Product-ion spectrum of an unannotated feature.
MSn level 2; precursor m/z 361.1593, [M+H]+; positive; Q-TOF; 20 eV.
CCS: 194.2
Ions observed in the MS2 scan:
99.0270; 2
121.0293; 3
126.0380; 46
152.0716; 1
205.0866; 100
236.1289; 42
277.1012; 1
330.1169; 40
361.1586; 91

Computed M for [M+H]+: 361.1593 - 1.0073 = 360.1520
Accurate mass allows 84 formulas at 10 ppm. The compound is C19H24N2O3S (+3.5 ppm, 9 rings plus double bonds).
Fragment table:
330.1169 C18H20NO3S+, loss of methylamine (CH5N)
236.1289 C13H18NO3+, loss of C6H7NS
205.0866 C12H13O3+, loss of C7H12N2S
126.0380 C6H8NS+, loss of C13H17NO3
Identification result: N-[(5-ethyl-1,3-thiazol-2-yl)methyl]-N-methyl-3-[(oxolan-2-yl)methoxy]benzamide (C19H24N2O3S) with SMILES CCc1cnc(CN(C)C(=O)c2cccc(OCC3CCCO3)c2)s1.
